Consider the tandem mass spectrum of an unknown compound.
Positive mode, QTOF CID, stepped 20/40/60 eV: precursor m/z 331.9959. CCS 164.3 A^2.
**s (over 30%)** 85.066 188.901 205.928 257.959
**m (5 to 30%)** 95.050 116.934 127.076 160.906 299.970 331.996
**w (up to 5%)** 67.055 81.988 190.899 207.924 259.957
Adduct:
[M+H]+
What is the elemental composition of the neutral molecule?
C12H14BrNO3S
Molecular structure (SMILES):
COC(=O)CC(NC(=O)c1ccc(Br)s1)C1CC1
